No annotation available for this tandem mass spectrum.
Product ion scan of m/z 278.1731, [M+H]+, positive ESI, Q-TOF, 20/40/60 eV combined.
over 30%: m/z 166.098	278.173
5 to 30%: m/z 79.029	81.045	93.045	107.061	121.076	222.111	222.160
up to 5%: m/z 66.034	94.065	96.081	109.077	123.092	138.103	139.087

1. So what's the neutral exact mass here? 277.1651
2. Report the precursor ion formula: C12H20N7O+
3. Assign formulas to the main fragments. 222.111 C8H12N7O+; 139.087 C7H11N2O+; 121.076 C7H9N2+; 107.061 C6H7N2+; 96.081 C6H10N+; 94.065 C6H8N+; 81.045 C4H5N2+; 79.029 C4H3N2+
4. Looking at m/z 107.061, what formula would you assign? C6H7N2+
5. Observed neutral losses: C4H8 (butene) to 222.111
6. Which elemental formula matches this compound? C12H19N7O
7. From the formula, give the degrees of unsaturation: 7
8. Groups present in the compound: amide, aniline nitrogen
9. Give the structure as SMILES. CCN(CC(=O)NC(C)(C)C)c1ccc2nnnn2n1
10. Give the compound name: N-tert-butyl-2-[ethyl({[1,2,3,4]tetrazolo[1,5-b]pyridazin-6-yl})amino]acetamide
